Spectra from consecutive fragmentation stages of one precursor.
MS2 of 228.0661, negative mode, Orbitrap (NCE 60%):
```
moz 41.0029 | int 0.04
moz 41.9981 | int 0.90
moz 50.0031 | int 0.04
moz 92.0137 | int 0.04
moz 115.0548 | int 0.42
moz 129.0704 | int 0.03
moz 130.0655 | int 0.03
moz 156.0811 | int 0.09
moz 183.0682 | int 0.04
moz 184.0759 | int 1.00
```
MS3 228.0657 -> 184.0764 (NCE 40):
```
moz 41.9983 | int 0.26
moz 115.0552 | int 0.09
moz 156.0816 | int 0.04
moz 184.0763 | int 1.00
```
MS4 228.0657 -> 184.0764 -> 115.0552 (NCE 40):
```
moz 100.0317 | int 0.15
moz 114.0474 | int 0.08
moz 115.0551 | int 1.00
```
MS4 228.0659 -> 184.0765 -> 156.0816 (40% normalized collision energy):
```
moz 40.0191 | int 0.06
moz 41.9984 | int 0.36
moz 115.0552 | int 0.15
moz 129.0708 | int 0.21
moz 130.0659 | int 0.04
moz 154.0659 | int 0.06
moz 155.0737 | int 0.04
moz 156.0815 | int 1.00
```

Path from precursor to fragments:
C13H10NO3- -(CO2)-> C12H10NO- -(CO)-> C11H10N-
Question: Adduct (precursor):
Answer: [M-H]-
Question: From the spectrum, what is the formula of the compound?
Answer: C13H11NO3
Question: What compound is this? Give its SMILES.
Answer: Cc1cccc(-c2ccc(C(=O)O)c(=O)[nH]2)c1
